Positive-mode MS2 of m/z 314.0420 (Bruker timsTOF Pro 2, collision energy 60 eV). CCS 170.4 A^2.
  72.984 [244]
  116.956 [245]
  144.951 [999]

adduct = [M+H]+
formula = C14H13ClFNO2S
precursor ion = C14H14ClFNO2S+
fragments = 144.951 C5H2ClOS+, 116.956 C4H2ClS+
smiles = c1ccc(F)cc1OCC(C)NC(=O)c1ccc(Cl)s1
